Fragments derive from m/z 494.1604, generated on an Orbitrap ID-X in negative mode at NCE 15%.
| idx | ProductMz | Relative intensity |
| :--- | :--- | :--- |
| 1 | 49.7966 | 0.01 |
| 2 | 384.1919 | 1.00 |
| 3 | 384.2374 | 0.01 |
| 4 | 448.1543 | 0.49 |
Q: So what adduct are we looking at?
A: [M+HCOO]-
Q: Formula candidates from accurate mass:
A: C21H27N3O6S (+0.3 ppm), C12H26F6N5O4P (-1.0 ppm), C18H25F6NO5 (-3.3 ppm); 98 CHNOPSFCl formulas within 5 ppm
Q: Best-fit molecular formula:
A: C21H27N3O6S
Q: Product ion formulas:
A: 448.1543 C21H26N3O6S-; 384.1919 C21H26N3O4-
Q: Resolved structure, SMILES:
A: C(C)Oc1cc(C(=O)Nc2ccc3c(c2)N(C)S(=O)(=O)N3C)cc(OCC)c1OCC
